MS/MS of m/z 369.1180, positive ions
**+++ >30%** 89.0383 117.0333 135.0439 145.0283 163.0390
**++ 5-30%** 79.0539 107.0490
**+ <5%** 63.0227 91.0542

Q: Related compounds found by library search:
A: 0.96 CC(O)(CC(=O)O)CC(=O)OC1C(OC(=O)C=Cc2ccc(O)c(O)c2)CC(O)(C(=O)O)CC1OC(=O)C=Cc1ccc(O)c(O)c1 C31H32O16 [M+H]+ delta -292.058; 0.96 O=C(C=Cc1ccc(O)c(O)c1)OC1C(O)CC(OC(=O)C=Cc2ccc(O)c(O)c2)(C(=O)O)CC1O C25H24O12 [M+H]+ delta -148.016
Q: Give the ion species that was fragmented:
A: [M+H]+
Q: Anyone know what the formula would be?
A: C17H20O9
Q: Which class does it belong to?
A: Alcohols and polyols
Q: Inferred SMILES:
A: COC(=O)C1(O)CC(O)C(O)C(OC(=O)C=Cc2ccc(O)c(O)c2)C1
Q: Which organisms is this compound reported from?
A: Sinoadina racemosa, Chimarrhis turbinata, Centaurea bracteata, among others
Q: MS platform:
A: Orbitrap ID-X
Q: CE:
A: NCE 60
